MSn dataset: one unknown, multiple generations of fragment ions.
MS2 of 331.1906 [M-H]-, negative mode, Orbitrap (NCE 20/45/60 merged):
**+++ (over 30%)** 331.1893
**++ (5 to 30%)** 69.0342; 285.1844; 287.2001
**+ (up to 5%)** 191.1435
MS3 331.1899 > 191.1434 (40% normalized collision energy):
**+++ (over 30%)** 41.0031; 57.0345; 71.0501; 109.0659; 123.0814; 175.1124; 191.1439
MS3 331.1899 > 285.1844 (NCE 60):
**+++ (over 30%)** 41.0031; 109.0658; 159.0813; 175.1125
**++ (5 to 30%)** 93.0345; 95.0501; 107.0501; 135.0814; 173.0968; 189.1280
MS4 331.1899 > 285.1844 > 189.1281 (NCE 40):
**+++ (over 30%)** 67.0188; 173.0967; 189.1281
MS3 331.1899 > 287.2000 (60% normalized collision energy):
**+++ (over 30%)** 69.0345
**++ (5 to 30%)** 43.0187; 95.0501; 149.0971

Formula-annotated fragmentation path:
C20H27O4- -(C7H8O3)-> C13H19O-
C20H27O4- -(CH2O2)-> C19H25O2- -(C6H8O)-> C13H17O-
C20H27O4- -(CO2)-> C19H27O2-
Which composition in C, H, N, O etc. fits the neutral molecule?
C20H28O4
Structural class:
Lipids and lipid-like molecules > Prenol lipids > Diterpenoids
Anyone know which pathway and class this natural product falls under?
Terpenoids > Diterpenoids
Name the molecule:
5-[2-(FURAN-3-YL)ETHYL]-8-HYDROXY-5,6,8A-TRIMETHYL-3,4,4A,6,7,8-HEXAHYDRONAPHTHALENE-1-CARBOXYLIC ACID
Structure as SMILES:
CC1CC(O)C2(C)C(C(=O)O)=CCCC2C1(C)CCc1ccoc1
Where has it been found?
Duranta erecta, Dodonaea viscosa
